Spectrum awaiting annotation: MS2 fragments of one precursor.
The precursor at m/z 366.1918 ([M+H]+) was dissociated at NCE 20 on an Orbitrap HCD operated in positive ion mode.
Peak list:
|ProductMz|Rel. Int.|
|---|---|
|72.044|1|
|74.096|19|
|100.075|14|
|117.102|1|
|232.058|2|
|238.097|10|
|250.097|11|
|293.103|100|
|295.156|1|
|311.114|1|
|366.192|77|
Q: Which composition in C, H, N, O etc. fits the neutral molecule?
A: C20H23N5O2
Q: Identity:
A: N,N-diethyl-9-oxo-2-phenyl-1,5,6,9-tetrahydropyrazolo[1,5-a]pyrido[4,3-d]pyrimidine-7(8H)-carboxamide
Q: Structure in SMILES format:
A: CCN(CC)C(=O)N1CCc2nc3cc(-c4ccccc4)[nH]n3c(=O)c2C1
